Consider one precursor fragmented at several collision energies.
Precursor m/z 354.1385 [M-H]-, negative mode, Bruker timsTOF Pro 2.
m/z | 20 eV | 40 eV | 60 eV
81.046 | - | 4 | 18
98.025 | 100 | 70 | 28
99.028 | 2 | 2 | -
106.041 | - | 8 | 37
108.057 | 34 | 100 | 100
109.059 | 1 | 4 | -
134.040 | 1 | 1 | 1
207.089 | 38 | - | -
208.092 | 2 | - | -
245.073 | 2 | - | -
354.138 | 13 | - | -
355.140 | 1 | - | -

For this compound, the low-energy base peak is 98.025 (C4H4NO2-) and the high-energy base peak is 108.057 (C5H6N3-).
What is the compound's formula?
C18H18FN5O2
Structure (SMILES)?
CC(=O)NC(Cc1c[nH]c2cc(F)ccc12)C(=O)N1CCn2nccc21
Which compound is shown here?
N-[3-(6-fluoro-1H-indol-3-yl)-1-oxo-1-{1H,2H,3H-pyrazolo[1,5-a]imidazol-1-yl}propan-2-yl]acetamide
